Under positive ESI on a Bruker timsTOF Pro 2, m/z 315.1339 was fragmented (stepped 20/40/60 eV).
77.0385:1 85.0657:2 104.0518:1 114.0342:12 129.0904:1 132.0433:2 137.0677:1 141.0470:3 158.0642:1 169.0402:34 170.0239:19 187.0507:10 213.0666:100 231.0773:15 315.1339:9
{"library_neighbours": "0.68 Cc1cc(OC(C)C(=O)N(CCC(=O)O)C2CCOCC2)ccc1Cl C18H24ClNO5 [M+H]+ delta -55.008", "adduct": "[M+H]+", "neutral_mass": "314.1267", "candidate_formulas": "C17H18N2O4 (-0.1 ppm), C12H24FO6P (-9.0 ppm), C13H22N4OS2 (+9.9 ppm); 50 CHNOPSFCl formulas within 10 ppm", "formula": "C17H18N2O4", "fragments": "231.0773 C12H11N2O3+, 213.0666 C12H9N2O2+, 187.0507 C10H7N2O2+, 170.0239 C10H4NO2+, 169.0402 C10H5N2O+", "smiles": "C1CCOC1COCCn1cnc2c(oc3ccccc32)c1=O"}
